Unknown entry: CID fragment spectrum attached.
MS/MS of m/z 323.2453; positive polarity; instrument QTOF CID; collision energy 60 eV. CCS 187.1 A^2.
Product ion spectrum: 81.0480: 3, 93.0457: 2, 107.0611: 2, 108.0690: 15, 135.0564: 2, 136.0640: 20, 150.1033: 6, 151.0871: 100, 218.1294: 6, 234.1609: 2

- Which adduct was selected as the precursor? [M+H]+
- State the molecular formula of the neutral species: C17H30N4O2
- What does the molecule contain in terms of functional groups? amide, alcohol, tertiary amine, piperazine, pyrazole
- What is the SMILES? CC(C)c1cc(C(=O)N2CCN(CC(C)(C)O)C(C)C2)nn1C
